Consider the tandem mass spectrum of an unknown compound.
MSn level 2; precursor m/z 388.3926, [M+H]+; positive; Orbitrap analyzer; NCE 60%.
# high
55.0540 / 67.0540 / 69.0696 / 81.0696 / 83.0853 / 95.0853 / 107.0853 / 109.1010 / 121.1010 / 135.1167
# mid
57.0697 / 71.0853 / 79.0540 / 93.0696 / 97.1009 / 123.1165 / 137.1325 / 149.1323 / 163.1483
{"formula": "C27H49N", "smiles": "CC(C)CCCC(C)C1CCC2C3CCC4CC(N)CCC4(C)C3CCC12C"}
